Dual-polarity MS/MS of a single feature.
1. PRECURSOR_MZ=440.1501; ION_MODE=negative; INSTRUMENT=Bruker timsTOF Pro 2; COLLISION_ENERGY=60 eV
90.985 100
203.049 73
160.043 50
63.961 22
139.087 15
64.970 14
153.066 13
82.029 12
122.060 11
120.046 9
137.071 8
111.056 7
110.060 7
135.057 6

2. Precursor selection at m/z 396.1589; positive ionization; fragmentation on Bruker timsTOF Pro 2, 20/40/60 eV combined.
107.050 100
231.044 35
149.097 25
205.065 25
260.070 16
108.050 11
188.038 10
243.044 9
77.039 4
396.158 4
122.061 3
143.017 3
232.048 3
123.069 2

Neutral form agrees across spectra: 395.1519 from 440.1501 as [M+HCOO]-; 395.1516 from 396.1589 as [M+H]+.
{"formula": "C18H25N3O5S", "fragments": "from the [M+H]+ precursor, 188.038 C7H10NO3S+; 149.097 C10H13O+; 122.061 C7H8NO+; 107.050 C7H7O+; 77.039 C6H5+", "smiles": "NC(=O)C1CCS(=O)(=O)C12CN(C(=O)NCc1ccc(OC(C)C)cc1)C2", "name": "5,5-dioxo-N2-{[4-(propan-2-yloxy)phenyl]methyl}-5lambda6-thia-2-azaspiro[3.4]octane-2,8-dicarboxamide"}
